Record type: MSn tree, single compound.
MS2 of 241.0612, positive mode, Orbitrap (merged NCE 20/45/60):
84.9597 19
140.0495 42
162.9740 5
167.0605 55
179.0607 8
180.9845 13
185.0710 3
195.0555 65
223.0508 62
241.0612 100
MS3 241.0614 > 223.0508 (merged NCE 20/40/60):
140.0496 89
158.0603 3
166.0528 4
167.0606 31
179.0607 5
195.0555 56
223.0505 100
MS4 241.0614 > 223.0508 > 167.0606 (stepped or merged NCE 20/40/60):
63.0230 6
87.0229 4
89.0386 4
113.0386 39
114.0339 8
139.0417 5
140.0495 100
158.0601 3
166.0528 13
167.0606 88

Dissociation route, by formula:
C13H9N2O3+ -(H2O)-> C13H7N2O2+ -(C2O2)-> C11H7N2+
Adduct	[M+H]+
Formula	C13H8N2O3
Name	1,4-DPCA
Smiles	O=C(O)c1c[nH]c2c(ccc3cccnc32)c1=O
